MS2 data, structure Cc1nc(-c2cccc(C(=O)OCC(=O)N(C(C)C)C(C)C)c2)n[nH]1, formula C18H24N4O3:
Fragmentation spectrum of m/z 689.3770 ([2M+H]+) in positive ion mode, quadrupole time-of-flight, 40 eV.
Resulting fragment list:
ProductMz,norm. int.
186.0670,1.000
345.1926,0.844
303.1456,0.166
244.0725,0.111
102.1277,0.056
142.1229,0.022
